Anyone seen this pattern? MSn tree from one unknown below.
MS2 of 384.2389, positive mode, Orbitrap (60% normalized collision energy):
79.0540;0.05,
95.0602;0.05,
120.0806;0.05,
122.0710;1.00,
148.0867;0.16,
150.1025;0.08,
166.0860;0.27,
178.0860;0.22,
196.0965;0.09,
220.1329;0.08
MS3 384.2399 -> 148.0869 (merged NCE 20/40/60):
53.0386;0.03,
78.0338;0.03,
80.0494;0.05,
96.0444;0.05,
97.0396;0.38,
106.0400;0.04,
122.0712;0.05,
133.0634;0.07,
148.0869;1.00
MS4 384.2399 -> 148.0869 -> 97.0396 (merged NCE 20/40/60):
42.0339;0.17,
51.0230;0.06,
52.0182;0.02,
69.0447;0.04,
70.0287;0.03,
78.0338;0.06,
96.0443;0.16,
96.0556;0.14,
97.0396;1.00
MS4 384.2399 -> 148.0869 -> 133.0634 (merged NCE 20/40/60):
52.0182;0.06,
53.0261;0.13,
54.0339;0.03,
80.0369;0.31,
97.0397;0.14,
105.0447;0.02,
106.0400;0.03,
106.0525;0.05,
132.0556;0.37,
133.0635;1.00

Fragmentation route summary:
C21H30N5O2+ -(C13H20N2O2)-> C8H10N3+ -(CH3)-> C7H7N3+
ADDUCT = [M+H]+
FORMULA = C21H29N5O2
SMILES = O=C1C2C3CCC(C3)C2C(=O)N1CCCCN1CCN(c2ncccn2)CC1
NAME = Tandospirone
